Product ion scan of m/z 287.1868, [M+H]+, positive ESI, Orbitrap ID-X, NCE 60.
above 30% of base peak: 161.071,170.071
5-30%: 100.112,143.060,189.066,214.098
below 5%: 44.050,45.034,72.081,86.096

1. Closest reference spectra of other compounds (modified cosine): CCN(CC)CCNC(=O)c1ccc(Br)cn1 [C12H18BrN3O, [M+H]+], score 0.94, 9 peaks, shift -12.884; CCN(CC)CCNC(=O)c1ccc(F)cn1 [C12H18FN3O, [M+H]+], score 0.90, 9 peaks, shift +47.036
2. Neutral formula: C16H22N4O
3. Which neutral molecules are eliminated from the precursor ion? C4H11N (diethylamine) to 214.098
4. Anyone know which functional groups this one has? amide; tertiary amine; aniline nitrogen; benzene ring; pyridine
5. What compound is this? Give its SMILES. O=C(NCCN(CC)CC)c1ccc2cc(N)ccc2n1
